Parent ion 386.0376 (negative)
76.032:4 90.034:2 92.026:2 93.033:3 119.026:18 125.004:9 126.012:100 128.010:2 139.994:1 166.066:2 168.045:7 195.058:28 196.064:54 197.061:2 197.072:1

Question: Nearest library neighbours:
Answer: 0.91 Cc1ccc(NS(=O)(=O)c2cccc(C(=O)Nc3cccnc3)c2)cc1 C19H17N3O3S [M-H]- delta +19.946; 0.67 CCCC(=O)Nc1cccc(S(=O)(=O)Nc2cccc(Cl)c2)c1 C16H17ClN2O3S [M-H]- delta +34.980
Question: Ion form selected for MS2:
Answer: [M-H]-
Question: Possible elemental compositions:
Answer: C15H17NO7S2 (+0.6 ppm), C18H14ClN3O3S (+1.1 ppm), C10H21Cl2F2N3O2S2 (+7.4 ppm); 190 CHNOPSFCl formulas within 10 ppm
Question: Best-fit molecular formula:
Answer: C18H14ClN3O3S
Question: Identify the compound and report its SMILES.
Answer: O=C(Nc1cccnc1)c1cccc(S(=O)(=O)Nc2cccc(Cl)c2)c1
Question: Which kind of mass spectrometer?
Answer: Bruker timsTOF Pro 2
Question: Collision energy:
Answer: 60 eV
Question: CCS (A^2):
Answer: 184.6
